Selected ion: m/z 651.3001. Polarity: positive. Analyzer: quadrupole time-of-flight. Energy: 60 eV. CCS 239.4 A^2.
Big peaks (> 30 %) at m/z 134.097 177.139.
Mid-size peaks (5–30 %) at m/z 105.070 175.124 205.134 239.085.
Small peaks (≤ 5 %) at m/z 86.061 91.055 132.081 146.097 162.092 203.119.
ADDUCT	[2M+H]+
FORMULA	C15H23N3O3S
FRAGMENTS	205.134 C12H17N2O+, 177.139 C11H17N2+, 175.124 C11H15N2+, 162.092 C10H12NO+, 134.097 C9H12N+, 105.070 C8H9+
SMILES	CC(C)NS(=O)(=O)N1CCCNC(=O)C1Cc1ccccc1
